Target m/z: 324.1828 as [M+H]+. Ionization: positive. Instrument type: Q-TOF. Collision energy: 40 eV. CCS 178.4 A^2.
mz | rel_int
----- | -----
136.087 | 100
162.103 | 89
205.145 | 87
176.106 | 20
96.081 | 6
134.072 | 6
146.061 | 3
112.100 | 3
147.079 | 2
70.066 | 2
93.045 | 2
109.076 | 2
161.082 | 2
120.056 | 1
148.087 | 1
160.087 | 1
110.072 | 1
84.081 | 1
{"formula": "C18H21N5O", "name": "2-{1-[4-(3-methylpyrazin-2-yl)piperazin-1-yl]ethyl}-1,3-benzoxazole", "smiles": "Cc1nccnc1N1CCN(C(C)c2nc3ccccc3o2)CC1"}
